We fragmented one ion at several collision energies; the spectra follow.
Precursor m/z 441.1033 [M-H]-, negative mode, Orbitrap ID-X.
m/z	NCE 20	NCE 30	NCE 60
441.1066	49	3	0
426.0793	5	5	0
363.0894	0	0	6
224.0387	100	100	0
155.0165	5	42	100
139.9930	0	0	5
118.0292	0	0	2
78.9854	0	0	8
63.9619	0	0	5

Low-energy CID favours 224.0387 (C10H10NO3S-), whereas high-energy CID favours 155.0165 (C7H7O2S-).
Q: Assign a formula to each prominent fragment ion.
224.0387 C10H10NO3S-; 155.0165 C7H7O2S-
Elemental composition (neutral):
C21H19FN4O4S
Please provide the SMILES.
CC1(c2ccc(S(C)(=O)=O)cc2)NC(=O)N(Cc2ccn(-c3ccccc3F)n2)C1=O
